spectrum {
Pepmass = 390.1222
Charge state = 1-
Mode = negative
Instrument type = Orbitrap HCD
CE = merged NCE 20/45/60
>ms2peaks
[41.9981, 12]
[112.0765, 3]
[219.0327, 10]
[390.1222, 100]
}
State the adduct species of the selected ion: [M-H]-
Which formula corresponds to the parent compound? C19H22ClN3O4
Annotation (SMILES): COCC1(O)CCN(C(=O)Nc2ccnc(Oc3ccccc3Cl)c2)CC1
